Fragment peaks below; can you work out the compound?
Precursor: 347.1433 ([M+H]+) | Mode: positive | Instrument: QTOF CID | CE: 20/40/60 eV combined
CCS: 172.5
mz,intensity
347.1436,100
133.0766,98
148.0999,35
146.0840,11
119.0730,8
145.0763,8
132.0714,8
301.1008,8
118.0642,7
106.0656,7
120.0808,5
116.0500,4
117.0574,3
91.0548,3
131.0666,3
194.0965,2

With [M+H]+ as the ion type, we get M = 347.1433 - 1.0073 = 346.1360.
Accurate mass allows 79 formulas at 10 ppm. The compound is C18H22N2O3S (+2.6 ppm, 9 rings plus double bonds).
The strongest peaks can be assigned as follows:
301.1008 C16H17N2O2S+, loss of ethanol (C2H6O)
148.0999 C9H12N2+, loss of C9H11O3S
146.0840 C9H10N2+, loss of C9H13O3S
145.0763 C9H9N2+, loss of C9H14O3S
133.0766 C8H9N2+, loss of C10H14O3S
119.0730 C8H9N+, loss of C10H14NO3S
118.0642 C8H8N+, loss of C10H15NO3S
Substructures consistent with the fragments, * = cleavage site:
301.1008 *Cc1cccc(S(=O)(=O)Nc2cccc3c2CN(C)C3)c1
148.0999 *Nc1cccc2c1CN(C)C2
146.0840 *Nc1cccc2c1CN(C)C2
145.0763 *Nc1cccc2c1CN(C)C2
Final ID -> CCOCc1cccc(S(=O)(=O)Nc2cccc3c2CN(C)C3)c1 | C18H22N2O3S
